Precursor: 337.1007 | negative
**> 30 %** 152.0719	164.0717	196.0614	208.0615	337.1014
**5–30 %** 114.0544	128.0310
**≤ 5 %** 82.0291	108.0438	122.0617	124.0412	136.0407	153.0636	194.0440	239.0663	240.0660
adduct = [M-H]-
neutral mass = 338.1078
candidate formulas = C16H16F2N2O4 (+0.5 ppm), C12H15FN8OS (+1.8 ppm), C9H13F3N8O3 (+5.0 ppm), C15H19F4O2P (+6.2 ppm); 81 CHNOPSFCl formulas within 10 ppm
formula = C16H16F2N2O4
smiles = O=C(NC1(C(=O)O)CCC1)C1CC(=O)N(c2cc(F)cc(F)c2)C1
instrument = Bruker timsTOF Pro 2
collision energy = 20 eV
ccs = 185.4
